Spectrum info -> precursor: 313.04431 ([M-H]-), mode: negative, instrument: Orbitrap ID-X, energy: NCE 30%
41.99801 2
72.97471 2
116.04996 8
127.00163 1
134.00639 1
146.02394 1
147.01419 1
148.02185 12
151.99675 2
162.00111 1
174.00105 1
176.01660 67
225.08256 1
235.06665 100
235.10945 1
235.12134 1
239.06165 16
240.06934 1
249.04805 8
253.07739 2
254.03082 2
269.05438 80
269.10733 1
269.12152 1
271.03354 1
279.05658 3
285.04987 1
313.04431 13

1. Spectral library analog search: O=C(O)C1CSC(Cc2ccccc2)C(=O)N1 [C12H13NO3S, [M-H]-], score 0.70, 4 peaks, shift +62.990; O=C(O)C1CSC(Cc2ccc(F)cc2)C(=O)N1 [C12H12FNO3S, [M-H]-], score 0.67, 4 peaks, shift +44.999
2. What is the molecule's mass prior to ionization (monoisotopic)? 314.0525
3. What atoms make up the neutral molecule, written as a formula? C16H11FN2O2S
4. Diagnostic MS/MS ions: 41.99801 = cyanate
5. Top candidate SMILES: O=C1CSC2(C(=O)Nc3ccccc32)N1c1cccc(F)c1
6. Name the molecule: 3'-(3-fluorophenyl)-1,3-dihydrospiro(2H-indole-3,2'-[1,3]thiazolidine)-2,4'-dione
